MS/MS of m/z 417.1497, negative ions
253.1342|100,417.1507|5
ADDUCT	[M+HCOO]-
FORMULA	C20H24N2O3S
FRAGMENTS	253.1342 C16H17N2O-
SMILES	CN(C(=O)CNc1ccccc1Cc1ccccc1)C1CCS(=O)(=O)C1
INSTRUMENT	Bruker timsTOF Pro 2
COLLISION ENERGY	20 eV
CCS	192.8
